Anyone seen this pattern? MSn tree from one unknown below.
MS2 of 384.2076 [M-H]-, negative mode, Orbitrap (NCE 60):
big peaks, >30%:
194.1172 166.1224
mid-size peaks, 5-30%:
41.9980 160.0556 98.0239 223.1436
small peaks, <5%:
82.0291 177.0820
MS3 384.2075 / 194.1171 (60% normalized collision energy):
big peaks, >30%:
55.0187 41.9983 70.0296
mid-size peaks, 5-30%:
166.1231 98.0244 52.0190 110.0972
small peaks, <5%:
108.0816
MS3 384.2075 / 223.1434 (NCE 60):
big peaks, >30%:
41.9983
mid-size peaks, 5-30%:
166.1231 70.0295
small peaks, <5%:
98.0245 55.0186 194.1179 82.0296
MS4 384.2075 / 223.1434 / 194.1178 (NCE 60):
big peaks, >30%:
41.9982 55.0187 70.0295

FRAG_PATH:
C22H27FN3O2-, minus C11H11FN2 gives C11H16NO2-
1. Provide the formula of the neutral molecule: C22H28FN3O2
2. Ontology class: Indoles
3. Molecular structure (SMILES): O=C(NC1CCCCCC1)C1CC(=O)N(CCc2c[nH]c3ccc(F)cc23)C1
